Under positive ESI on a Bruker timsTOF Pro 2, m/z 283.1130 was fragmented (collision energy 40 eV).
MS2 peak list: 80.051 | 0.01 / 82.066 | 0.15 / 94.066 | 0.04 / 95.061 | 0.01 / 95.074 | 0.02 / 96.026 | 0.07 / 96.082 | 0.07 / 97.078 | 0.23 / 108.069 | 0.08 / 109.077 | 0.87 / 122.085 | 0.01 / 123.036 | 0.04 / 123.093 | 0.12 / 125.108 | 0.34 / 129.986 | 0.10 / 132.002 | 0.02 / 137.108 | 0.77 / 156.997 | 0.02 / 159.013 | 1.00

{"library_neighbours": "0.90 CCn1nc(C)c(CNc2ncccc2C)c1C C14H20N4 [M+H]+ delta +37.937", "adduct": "[M+H]+", "neutral_mass": "282.1048", "formula": "C13H16ClFN4", "rdbe": "7", "groups": "pyridine, pyrazole, aryl fluoride, aryl chloride", "smiles": "CCn1nc(C)c(CNc2ncc(F)cc2Cl)c1C"}
